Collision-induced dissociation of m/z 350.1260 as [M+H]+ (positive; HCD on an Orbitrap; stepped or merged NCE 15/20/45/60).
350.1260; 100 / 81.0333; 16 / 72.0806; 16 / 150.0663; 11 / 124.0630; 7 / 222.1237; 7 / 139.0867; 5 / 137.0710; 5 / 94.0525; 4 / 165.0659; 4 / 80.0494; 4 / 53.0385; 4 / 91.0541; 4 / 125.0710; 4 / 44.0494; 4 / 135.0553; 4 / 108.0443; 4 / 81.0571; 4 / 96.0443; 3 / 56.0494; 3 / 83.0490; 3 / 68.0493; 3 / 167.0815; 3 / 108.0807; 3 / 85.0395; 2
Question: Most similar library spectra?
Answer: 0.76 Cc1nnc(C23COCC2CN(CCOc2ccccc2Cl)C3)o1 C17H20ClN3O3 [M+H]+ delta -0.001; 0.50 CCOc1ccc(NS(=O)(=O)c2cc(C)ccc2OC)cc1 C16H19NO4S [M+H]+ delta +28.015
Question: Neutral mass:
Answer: 349.1193
Question: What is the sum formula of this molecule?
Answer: C17H20ClN3O3
Question: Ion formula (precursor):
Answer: C17H21ClN3O3+
Question: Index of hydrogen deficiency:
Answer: 9
Question: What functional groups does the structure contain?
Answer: tertiary amine; benzene ring; pyrrolidine; aryl chloride
Question: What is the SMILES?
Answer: Cc1nnc(C23COCC2CN(CCOc2ccc(Cl)cc2)C3)o1
